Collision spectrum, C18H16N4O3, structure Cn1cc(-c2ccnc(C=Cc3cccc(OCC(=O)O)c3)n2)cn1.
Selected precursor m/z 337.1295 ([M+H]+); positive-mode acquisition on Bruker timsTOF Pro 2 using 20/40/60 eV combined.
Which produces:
- over 30%: 249.1142 [C15H13N4+], 337.1307 [C18H17N4O3+]
- 5 to 30%: 107.0609 [C6H7N2+], 248.1063, 277.1091 [C16H13N4O+], 278.1163, 279.1241 [C16H15N4O+]
- up to 5%: 206.0822, 207.0833, 208.0875, 235.0949
CCS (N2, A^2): 189.9
